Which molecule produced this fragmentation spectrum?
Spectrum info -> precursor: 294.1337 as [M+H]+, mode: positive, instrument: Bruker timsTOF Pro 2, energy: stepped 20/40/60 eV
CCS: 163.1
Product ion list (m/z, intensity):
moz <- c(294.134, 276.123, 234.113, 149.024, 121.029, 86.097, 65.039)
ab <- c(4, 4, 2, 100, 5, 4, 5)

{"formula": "C15H19NO5", "smiles": "CC(C)CN(CCC(=O)O)C(=O)c1cccc2c1OCO2", "name": "3-[1-(1,3-dioxaindan-4-yl)-N-(2-methylpropyl)formamido]propanoic acid"}
